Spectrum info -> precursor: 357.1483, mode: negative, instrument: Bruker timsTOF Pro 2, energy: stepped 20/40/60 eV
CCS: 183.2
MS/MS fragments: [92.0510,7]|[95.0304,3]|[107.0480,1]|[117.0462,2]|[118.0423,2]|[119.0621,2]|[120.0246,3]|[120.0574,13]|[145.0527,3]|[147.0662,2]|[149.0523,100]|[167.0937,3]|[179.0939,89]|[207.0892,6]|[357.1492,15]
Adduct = [M-H]-
Formula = C17H19FN6O2
Rdbe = 11
Smiles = COC1CN(Cc2nc(Cc3cccc(F)c3)no2)CC1c1c[nH]nn1
